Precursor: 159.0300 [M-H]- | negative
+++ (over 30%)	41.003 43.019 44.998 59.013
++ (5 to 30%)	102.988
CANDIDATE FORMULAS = C6H8O5 (+0.6 ppm), C7H12S2 (-4.8 ppm)
FORMULA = C6H8O5
DIAGNOSTIC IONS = 59.013 = acetate or sugar cross-ring ion
CLASS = Organic acids and derivatives > Keto acids and derivatives > Medium-chain keto acids and derivatives
NAME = 2-Oxoadipic acid
SMILES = O=C(O)CCCC(=O)C(=O)O
REPORTED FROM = Homo sapiens
INSTRUMENT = Orbitrap ID-X
COLLISION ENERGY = NCE 60%
